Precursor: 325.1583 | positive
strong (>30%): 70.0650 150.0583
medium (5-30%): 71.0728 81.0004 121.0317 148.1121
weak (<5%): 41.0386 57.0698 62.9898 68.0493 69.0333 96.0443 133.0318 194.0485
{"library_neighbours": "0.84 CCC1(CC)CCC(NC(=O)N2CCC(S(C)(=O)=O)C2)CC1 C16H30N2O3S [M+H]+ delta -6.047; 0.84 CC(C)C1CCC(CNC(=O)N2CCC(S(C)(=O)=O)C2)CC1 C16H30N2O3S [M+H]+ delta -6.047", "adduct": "[M+H]+", "candidate_formulas": "C16H24N2O3S (+0.8 ppm), C9H24N8OS2 (-1.3 ppm), C11H25ClN6OS (+3.4 ppm), C11H19F3N6O2 (-3.5 ppm); 21 CHNOPSFCl formulas within 5 ppm", "formula": "C16H24N2O3S", "precursor_ion": "C16H25N2O3S+", "diagnostic_ions": "70.0650 = pyrrolinium (proline/pyrrolidine immonium); 57.0698 = butyl cation", "smiles": "CC(C)(C)c1ccc(NC(=O)N2CCC(S(C)(=O)=O)C2)cc1", "instrument": "Orbitrap ID-X", "collision_energy": "60% (normalized)"}
